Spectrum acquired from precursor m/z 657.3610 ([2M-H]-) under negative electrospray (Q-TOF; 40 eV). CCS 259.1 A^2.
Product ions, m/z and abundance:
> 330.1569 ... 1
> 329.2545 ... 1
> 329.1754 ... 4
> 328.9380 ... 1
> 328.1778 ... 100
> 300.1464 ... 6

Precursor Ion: C34H45N10O4-
Formula: C17H23N5O2
Rdbe: 9
Groups: amide; phenol; tertiary amine; benzene ring; piperazine
Smiles: C1CN(Cc2nnc(C)n2CC)CCN1C(=O)c1cccc(O)c1
